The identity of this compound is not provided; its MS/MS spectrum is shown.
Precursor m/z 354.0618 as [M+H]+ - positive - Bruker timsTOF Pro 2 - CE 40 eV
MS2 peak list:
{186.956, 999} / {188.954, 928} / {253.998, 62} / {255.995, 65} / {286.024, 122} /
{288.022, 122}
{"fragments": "286.024 C12H14BrFNO+, 253.998 C11H10BrFN+, 186.956 C7H5BrF+", "formula": "C15H17BrFN3O", "smiles": "COC1CC(c2ncc[nH]2)N(Cc2ccc(F)cc2Br)C1"}
